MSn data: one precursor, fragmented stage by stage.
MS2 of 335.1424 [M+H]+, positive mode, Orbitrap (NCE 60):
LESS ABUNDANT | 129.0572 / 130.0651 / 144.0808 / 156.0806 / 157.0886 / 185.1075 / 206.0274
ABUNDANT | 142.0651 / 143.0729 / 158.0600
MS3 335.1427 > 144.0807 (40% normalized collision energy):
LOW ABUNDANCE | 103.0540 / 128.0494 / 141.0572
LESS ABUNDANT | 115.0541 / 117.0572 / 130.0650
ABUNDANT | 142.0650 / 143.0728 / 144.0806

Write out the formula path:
C17H23N2O3S+ -(C7H13NO3S)-> C10H10N+
Molecular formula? C17H22N2O3S. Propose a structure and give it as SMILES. N1(S(=O)(=O)c2c(C)ccc3ncccc23)CCOCC1(C)CC.
